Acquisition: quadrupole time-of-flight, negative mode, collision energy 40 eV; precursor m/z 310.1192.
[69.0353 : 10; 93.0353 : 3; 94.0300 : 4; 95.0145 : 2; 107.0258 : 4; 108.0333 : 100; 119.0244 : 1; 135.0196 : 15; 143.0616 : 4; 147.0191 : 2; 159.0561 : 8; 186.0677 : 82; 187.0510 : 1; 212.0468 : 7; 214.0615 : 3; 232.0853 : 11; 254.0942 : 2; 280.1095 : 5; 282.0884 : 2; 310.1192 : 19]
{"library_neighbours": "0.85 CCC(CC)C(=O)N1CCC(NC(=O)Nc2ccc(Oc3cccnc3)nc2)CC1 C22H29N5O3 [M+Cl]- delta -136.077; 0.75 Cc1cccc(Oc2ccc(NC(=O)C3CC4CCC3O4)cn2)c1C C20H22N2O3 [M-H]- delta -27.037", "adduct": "[M-H]-", "formula": "C17H17N3O3", "fragments": "280.1095 C16H14N3O2-, 212.0468 C11H6N3O2-, 186.0677 C10H8N3O-, 159.0561 C9H7N2O-, 143.0616 C9H7N2-, 135.0196 C6H3N2O2-, 108.0333 C5H4N2O-, 69.0353 C4H5O-", "groups": "amide; pyridine", "smiles": "O=C(Nc1ccc(Oc2cccnc2)nc1)C1C2CCCOC21"}
